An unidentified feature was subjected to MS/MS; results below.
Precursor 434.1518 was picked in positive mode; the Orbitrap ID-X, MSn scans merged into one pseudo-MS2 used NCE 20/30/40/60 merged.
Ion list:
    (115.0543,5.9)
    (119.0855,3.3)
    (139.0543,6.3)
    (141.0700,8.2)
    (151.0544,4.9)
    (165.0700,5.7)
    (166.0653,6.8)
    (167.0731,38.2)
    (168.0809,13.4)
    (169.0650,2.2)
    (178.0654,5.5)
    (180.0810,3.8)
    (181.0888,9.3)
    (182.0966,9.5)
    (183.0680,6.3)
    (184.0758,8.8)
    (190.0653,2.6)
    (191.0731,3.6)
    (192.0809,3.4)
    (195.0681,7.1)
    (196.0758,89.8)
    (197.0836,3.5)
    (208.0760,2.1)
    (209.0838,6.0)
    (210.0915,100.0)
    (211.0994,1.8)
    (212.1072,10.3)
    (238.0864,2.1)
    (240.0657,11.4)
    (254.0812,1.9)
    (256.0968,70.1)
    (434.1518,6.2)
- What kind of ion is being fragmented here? [M+H]+
- Calculate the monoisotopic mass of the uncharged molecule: 433.1445
- Ion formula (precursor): C26H25ClNO3+
- The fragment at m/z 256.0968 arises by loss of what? C11H11Cl
- Write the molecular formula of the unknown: C26H24ClNO3
- Elucidated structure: CC(Oc1ccc2ncc(C=CC(=O)O)c(C3CC3)c2c1)c1c(Cl)cccc1C1CC1
